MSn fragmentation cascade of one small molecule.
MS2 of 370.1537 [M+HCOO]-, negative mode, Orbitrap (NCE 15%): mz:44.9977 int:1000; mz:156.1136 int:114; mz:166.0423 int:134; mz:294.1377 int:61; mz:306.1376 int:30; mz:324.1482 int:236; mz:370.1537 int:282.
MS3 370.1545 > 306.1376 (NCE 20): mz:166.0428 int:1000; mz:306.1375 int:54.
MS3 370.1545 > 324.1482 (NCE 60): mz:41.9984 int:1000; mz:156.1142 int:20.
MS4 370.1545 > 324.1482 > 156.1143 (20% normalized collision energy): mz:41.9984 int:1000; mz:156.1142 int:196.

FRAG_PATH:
C17H25ClN3O4- -(CH4O3)-> C16H21ClN3O-
C17H25ClN3O4- -(CH2O2)-> C16H23ClN3O2- -(C9H9ClO)-> C7H14N3O-
MolecularFormula: C16H24ClN3O2. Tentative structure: NC1CCCC1CNC(=O)NCC(CO)c1ccc(Cl)cc1.
